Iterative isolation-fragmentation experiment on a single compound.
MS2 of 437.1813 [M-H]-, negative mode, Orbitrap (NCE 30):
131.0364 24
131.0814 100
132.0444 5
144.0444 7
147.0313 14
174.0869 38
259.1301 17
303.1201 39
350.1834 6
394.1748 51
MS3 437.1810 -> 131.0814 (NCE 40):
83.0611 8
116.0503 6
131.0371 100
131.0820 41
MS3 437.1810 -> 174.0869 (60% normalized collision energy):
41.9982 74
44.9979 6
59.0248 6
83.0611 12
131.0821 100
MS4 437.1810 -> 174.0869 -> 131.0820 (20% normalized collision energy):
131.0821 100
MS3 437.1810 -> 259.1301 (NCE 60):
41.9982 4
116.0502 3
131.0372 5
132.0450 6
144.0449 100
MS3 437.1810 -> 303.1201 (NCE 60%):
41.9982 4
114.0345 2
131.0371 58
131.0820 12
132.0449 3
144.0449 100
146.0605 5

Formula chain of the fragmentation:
C23H25N4O5- -(C8H8NO)-> C15H17N3O4-
{"formula": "C23H26N4O5", "name": "EiM08-11065", "smiles": "NC(=O)NCCCC(NC(=O)Cn1ccc2cc(OCc3ccccc3)ccc21)C(=O)O"}
